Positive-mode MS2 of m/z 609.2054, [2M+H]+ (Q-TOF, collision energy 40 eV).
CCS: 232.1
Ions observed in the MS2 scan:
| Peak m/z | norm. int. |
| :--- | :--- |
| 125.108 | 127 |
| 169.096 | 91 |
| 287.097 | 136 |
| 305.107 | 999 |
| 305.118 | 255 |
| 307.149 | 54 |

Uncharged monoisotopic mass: 304.0994. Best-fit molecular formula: C14H16N4O2S. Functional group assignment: amide, lactam, pyridine, thiazole. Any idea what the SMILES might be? CC(CN1CCCC1=O)NC(=O)c1nc2cccnc2s1.
